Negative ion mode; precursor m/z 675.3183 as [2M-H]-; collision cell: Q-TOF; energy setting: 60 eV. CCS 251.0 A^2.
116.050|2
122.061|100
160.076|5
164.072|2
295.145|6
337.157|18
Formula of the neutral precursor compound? C20H22N2O3. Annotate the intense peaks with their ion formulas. 337.157 C20H21N2O3-, 295.145 C18H19N2O2-, 160.076 C10H10NO-, 122.061 C7H8NO-. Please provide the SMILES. CC(=O)N1CC(CCC(=O)Nc2cc(C)ccc2O)c2ccccc21. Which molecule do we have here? 3-(1-acetyl-2,3-dihydro-1H-indol-3-yl)-N-(2-hydroxy-5-methylphenyl)propanamide.
